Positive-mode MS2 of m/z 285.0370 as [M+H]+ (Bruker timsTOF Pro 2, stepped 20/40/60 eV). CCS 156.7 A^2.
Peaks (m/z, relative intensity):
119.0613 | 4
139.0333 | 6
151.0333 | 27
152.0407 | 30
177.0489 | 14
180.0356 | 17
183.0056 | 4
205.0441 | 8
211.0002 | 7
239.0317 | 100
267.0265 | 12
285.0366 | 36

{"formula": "C11H12N2O3S2", "name": "2-[({3-methyl-5-oxo-5H-[1,3]thiazolo[3,2-a]pyrimidin-7-yl}methyl)sulfanyl]propanoic acid", "smiles": "Cc1csc2nc(CSC(C)C(=O)O)cc(=O)n12"}
